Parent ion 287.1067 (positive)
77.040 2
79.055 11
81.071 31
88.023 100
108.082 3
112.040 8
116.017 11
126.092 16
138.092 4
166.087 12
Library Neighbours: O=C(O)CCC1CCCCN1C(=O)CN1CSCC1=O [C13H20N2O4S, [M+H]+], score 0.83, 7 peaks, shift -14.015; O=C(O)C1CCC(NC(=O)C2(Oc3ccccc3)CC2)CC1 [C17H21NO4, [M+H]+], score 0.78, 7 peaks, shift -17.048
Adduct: [M+H]+
Candidate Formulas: C12H18N2O4S (+2.4 ppm), C8H18N2O9 (-6.3 ppm), C13H19O5P (+8.4 ppm), C12H21ClF2OS (+8.6 ppm); 40 CHNOPSFCl formulas within 10 ppm
Formula: C12H18N2O4S
Fragments: 166.087 C9H12NO2+; 138.092 C8H12NO+; 126.092 C7H12NO+; 116.017 C4H6NOS+; 112.040 C5H6NO2+; 88.023 C3H6NS+; 81.071 C6H9+; 79.055 C6H7+
Groups: carboxylic acid; amide; lactam; thioether
Smiles: O=C(CN1CSCC1=O)NC1CCC(C(=O)O)CC1
Instrument: Bruker timsTOF Pro 2
Collision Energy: 60 eV
Ccs: 165.5
